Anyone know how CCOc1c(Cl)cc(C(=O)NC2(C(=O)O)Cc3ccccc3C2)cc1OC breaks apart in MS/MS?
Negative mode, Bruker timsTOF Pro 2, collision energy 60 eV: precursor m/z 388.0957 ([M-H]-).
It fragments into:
92.0260 7
107.0129 10
108.0204 5
115.0548 100 C9H7-
130.0655 8 C9H8N-
140.0503 6 C10H6N-
140.9741 18
141.9827 21
155.9986 59 C7H5ClO2-
156.0456 26 C10H6NO-
158.0607 13 C10H8NO-
166.9776 27
182.0002 10 C8H5ClNO2-
194.9750 4
234.0571 5
247.0630 7 C13H11O5-
248.0717 44
264.0666 4
265.0732 9
299.0368 7
CCS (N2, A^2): 200.5
